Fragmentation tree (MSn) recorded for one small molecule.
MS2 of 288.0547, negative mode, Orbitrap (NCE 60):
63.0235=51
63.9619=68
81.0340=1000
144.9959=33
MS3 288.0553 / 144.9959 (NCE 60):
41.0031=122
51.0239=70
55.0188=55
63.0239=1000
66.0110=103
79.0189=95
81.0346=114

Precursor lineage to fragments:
C11H14NO6S-, minus C6H9NO3 gives C5H5O3S-
- What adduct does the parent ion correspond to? [M-H]-
- Deduce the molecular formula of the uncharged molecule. C11H15NO6S
- Molecular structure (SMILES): CCC1(O)CN(S(=O)(=O)c2cc(C(=O)O)oc2C)C1
